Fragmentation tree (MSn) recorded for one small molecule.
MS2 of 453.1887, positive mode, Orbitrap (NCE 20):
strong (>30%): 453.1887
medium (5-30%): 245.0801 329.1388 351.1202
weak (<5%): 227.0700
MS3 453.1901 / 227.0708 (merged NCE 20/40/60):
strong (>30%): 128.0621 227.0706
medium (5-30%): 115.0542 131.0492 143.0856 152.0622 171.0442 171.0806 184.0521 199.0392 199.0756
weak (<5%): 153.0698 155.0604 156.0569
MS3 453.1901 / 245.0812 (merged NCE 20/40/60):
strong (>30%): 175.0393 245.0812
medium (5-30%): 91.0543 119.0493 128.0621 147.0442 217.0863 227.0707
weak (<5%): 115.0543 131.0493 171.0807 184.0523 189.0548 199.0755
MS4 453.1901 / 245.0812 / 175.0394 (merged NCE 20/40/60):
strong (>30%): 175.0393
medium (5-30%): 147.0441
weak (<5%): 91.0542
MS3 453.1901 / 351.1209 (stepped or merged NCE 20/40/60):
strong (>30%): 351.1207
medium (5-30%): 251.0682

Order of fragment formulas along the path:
C24H30NaO7+, minus C10H19NaO4 gives C14H11O3+
C24H30NaO7+, minus C10H17NaO3 gives C14H13O4+, minus C4H6O gives C10H7O3+
C24H30NaO7+, minus C5H10O2 gives C19H20NaO5+
adduct	[M+Na]+
formula	C24H30O7
class	Phenylpropanoids and polyketides > Coumarins and derivatives > Pyranocoumarins
smiles	CC(C)CC(=O)OC1c2c(ccc3ccc(=O)oc23)OC(C)(C)C1OC(=O)CC(C)C
